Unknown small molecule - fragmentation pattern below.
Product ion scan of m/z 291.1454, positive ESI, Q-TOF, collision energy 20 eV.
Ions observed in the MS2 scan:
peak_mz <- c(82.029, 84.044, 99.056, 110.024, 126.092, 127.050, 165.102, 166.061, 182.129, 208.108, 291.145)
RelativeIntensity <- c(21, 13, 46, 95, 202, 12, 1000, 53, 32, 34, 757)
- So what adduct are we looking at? [M+H]+
- Name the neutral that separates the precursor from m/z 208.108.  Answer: C4H5NO
- Which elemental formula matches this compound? C14H18N4O3
- Groups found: amide
- Output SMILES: Cc1nnc(CC2CCC(NC(=O)c3conc3C)C2)o1
- Assigned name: 3-methyl-N-[(1S,3R)-3-[(5-methyl-1,3,4-oxadiazol-2-yl)methyl]cyclopentyl]-1,2-oxazole-4-carboxamide
